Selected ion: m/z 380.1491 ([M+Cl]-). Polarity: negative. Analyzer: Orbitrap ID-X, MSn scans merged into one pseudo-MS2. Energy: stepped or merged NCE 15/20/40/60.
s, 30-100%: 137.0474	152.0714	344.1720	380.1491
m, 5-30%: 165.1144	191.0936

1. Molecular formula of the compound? C17H23N5O3
2. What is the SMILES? COc1cc(NC(=O)Nc2c(C)nc(N(C)C)nc2C)cc(OC)c1
